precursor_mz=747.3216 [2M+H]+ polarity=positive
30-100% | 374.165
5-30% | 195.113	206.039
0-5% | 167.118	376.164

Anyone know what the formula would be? C18H23N5O2S. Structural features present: amide, lactam, piperidine, pyrazole, thiazole. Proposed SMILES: CCc1csc(-n2cc(C(=O)N3CCC4(CCN(C)C4=O)CC3)cn2)n1. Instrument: Bruker timsTOF Pro 2. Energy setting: 40 eV. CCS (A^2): 273.2.
